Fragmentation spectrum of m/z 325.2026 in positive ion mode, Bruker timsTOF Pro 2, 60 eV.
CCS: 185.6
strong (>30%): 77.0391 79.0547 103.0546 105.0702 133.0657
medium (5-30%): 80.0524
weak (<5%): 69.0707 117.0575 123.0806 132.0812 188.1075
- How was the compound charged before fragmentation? [M+H]+
- What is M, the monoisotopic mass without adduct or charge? 324.1950
- Ion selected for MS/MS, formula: C19H25N4O+
- Write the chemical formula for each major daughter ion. 133.0657 C9H9O+; 105.0702 C8H9+; 103.0546 C8H7+; 79.0547 C6H7+; 77.0391 C6H5+
- Label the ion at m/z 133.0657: C9H9O+
- If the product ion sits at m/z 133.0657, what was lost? C10H16N4
- Motif-indicating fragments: 77.0391 = phenyl
- State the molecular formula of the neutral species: C19H24N4O
- how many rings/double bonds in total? 10
- Functional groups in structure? amide; benzene ring
- Please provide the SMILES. CCc1ccc(C(=O)N2CCc3nnn(C4CC(C)C4)c3C2)cc1
